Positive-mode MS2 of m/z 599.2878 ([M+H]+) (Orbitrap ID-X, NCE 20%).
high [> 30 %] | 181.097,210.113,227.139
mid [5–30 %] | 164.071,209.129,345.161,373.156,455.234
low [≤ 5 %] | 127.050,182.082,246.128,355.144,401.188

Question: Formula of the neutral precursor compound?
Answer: C31H39FN4O7
Question: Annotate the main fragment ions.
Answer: 227.139 C11H19N2O3+, 210.113 C11H16NO3+, 181.097 C9H13N2O2+
Question: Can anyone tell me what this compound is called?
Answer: Rupintrivir
Question: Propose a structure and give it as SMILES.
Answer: CCOC(=O)C=CC(CC1CCNC1=O)NC(=O)C(CC(=O)C(NC(=O)c1cc(C)on1)C(C)C)Cc1ccc(F)cc1
